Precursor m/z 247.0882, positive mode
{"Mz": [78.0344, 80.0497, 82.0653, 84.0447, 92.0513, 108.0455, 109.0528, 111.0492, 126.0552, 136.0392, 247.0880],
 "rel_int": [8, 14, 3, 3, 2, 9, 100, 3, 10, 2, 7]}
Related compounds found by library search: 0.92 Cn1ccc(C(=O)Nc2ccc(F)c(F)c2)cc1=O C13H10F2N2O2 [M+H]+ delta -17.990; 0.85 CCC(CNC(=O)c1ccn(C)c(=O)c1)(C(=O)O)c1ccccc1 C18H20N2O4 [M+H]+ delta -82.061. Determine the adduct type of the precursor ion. [M+H]+. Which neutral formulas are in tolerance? C13H11FN2O2 (+1.9 ppm), C7H17Cl2FN4 (-2.1 ppm), C7H13F3N2O4 (-7.4 ppm); 20 CHNOPSFCl formulas within 10 ppm. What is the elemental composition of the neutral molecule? C13H11FN2O2. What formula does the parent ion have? C13H12FN2O2+. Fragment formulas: 111.0492 C6H6FN+; 80.0497 C5H6N+; 78.0344 C5H4N+. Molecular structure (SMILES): Cn1ccc(C(=O)Nc2ccc(F)cc2)cc1=O. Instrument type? Bruker timsTOF Pro 2. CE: 40 eV. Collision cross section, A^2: 157.6.
